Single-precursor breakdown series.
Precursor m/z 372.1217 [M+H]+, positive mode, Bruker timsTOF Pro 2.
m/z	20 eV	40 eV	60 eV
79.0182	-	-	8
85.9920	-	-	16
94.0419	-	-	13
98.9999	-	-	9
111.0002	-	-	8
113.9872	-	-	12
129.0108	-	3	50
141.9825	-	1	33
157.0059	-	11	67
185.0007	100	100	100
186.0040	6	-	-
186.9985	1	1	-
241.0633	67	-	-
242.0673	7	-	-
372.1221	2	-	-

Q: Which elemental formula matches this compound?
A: C17H22ClNO6
Q: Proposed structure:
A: COc1cc(C(=O)N2CCOCC2C(=O)O)cc(Cl)c1OCC(C)C
